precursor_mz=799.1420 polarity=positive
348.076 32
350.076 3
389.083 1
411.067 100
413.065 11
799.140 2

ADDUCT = [2M+Na]+
FORMULA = C18H17ClN4O2S
RDBE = 12
INSTRUMENT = Bruker timsTOF Pro 2
COLLISION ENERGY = stepped 20/40/60 eV
CCS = 265.7
